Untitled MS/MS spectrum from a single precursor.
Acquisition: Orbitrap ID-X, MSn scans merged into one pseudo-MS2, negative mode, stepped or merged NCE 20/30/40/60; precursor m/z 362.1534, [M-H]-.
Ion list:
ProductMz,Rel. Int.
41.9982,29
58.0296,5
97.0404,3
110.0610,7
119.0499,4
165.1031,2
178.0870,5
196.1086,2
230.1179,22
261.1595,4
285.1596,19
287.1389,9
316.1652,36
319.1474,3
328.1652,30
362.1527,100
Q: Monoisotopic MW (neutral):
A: 363.1617
Q: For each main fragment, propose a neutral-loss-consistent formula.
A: 328.1652 C18H22N3O3-, 316.1652 C17H22N3O3-, 287.1389 C16H19N2O3-, 285.1596 C17H21N2O2-, 230.1179 C14H16NO2-, 110.0610 C6H8NO-, 58.0296 C2H4NO-, 41.9982 CNO-
Q: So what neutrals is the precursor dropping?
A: H2S (hydrogen sulfide) to 328.1652
Q: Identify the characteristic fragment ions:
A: 41.9982 = cyanate
Q: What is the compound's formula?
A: C18H25N3O3S
Q: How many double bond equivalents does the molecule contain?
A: 8
Q: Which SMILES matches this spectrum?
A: O=C(CCCCC1SCC2NC(=O)NC21)NCCc1ccc(O)cc1
Q: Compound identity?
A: Biotinyl tyramide
